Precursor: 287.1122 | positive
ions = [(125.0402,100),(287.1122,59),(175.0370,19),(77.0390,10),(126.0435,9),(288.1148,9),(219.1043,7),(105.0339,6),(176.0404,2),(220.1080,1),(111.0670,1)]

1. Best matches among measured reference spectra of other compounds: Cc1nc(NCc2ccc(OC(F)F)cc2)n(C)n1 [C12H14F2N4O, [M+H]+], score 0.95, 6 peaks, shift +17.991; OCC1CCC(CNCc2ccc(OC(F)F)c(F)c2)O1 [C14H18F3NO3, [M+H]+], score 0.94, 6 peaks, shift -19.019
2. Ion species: [M+H]+
3. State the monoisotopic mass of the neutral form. 286.1041
4. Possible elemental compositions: C7H19FN6OS2 (+1.2 ppm), C12H13F3N4O (+2.7 ppm), C9H14N6O5 (+8.2 ppm), C8H20Cl2N6O (-9.2 ppm); 35 CHNOPSFCl formulas within 10 ppm
5. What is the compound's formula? C12H13F3N4O
6. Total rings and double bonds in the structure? 7
7. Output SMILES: c1cc(OC(F)F)c(F)cc1CNc1nc(C)nn1C
8. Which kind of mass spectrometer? Bruker timsTOF Pro 2
9. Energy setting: 20/40/60 eV combined
10. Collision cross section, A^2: 159.2
